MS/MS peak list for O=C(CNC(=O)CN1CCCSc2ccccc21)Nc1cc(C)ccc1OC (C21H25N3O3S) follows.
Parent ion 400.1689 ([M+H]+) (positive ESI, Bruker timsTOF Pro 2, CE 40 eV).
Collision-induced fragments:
```
136.0221; 6 (C7H6NS+)
138.0919; 4 (C8H12NO+)
144.0815; 30 (C10H10N+)
150.0379; 24 (C8H8NS+)
178.0694; 100 (C10H12NS+)
180.0661; 6
```
Collision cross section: 204.7
